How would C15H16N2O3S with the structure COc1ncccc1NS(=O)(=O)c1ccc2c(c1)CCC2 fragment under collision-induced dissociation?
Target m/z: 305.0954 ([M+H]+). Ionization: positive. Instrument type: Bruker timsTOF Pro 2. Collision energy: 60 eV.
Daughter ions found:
| m/z | rel. int. | ion |
|---|---|---|
| 67.042 | 2 | C4H5N+ |
| 68.050 | 6 | C4H6N+ |
| 78.034 | 8 | C5H4N+ |
| 79.042 | 100 | C5H5N+ |
| 81.045 | 8 | C4H5N2+ |
| 91.055 | 4 | C7H7+ |
| 93.045 | 19 | C5H5N2+ |
| 95.061 | 54 | C5H7N2+ |
| 105.045 | 6 | C6H5N2+ |
| 106.053 | 4 | C6H6N2+ |
| 107.037 | 17 | C6H5NO+ |
| 115.055 | 7 | C9H7+ |
| 117.070 | 2 | C9H9+ |
| 121.040 | 6 | C6H5N2O+ |
| 123.056 | 46 | C6H7N2O+ |
CCS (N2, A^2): 173.7
